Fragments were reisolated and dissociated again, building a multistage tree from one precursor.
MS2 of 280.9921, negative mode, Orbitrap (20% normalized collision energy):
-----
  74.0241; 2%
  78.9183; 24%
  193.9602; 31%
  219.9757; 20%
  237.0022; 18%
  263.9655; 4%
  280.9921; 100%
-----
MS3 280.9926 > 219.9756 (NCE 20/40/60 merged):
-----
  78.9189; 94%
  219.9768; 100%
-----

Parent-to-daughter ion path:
C11H10BrN2O2- -(CH3NO2)-> C10H7BrN-
{"adduct": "[M-H]-", "formula": "C11H11BrN2O2", "smiles": "c12cc(Br)ccc1c(CC(N)C(=O)O)c[nH]2"}
